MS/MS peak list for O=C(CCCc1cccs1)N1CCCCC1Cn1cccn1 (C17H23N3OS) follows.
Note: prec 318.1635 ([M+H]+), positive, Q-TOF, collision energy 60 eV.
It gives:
82.066 | 17; 91.054 | 11; 97.011 | 100; 98.097 | 93; 111.027 | 19; 125.043 | 10; 135.027 | 15; 152.108 | 59
Ion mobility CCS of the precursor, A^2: 169.6
